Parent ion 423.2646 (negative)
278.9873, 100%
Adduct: [M+Cl]-
Formula: C21H36N6O
Instrument: Orbitrap ID-X
Collision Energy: NCE 60%
